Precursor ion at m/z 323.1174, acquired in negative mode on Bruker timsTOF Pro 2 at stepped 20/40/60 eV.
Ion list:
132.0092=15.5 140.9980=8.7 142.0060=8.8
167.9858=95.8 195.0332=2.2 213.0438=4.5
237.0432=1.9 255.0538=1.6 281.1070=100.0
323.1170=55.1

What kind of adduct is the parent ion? [M-H]-. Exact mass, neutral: 324.1241. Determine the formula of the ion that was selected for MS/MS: C16H20ClN2O3-. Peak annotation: 281.1070 C14H18ClN2O2-; 213.0438 C9H10ClN2O2-; 167.9858 C7H3ClNO2-; 142.0060 C6H5ClNO-; 132.0092 C7H2NO2-. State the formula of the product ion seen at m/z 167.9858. C7H3ClNO2-. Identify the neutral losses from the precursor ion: C2H2O (ketene) to 281.1070. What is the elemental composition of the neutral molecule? C16H21ClN2O3. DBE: 7. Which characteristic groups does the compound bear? amide, benzene ring, aryl chloride. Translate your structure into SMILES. c1(OCC2CCC2)ccc(Cl)cc1NC(=O)CN(C)C(C)=O.
